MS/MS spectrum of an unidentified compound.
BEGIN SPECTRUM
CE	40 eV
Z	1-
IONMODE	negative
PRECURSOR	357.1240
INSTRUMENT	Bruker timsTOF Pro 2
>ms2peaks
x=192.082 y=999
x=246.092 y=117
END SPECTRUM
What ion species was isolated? [M-H]-
So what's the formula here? C22H18N2O3
Detected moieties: amide, benzene ring, furan, alkyne
Identity: 3-[(furan-2-yl)formamido]-N-[3-(2-phenylethynyl)phenyl]propanamide
SMILES: O=C(CCNC(=O)c1ccco1)Nc1cccc(C#Cc2ccccc2)c1
